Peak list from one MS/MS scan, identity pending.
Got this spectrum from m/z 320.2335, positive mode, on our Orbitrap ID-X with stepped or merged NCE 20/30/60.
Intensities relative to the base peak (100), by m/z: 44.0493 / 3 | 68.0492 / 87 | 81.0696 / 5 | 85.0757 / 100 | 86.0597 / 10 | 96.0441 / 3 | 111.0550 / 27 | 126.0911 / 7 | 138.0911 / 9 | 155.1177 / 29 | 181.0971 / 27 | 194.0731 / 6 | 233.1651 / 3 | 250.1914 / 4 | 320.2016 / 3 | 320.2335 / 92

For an [M+H]+ ion, the uncharged species has mass 320.2335 - 1.0073 = 319.2262 Da.
6 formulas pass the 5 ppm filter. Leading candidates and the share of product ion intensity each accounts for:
C18H29N3O2 +0.8 ppm, 98%
C11H29N9S -1.4 ppm, 70%
C15H30FN3O3 -2.8 ppm, 76%
C13H30ClN7 +3.5 ppm, 63%
Formula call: C18H29N3O2 | +0.8 ppm | RDBE 6
Subformula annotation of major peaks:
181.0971 C9H13N2O2+, loss of C9H17N
155.1177 C8H15N2O+, loss of C10H15NO
111.0550 C5H7N2O+, loss of C13H23NO
85.0757 C4H9N2+, loss of C14H21NO2
68.0492 C4H6N+, loss of C14H24N2O2
Substructure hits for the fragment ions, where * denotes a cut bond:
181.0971 *C(=O)NCc1oc(CCC)nc1C
155.1177 *NCc1oc(CCC)nc1C
Hence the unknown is C(C)Cc1nc(C)c(CNC(=O)NC2CC2C2CCCCC2)o1, corresponding to C18H29N3O2.
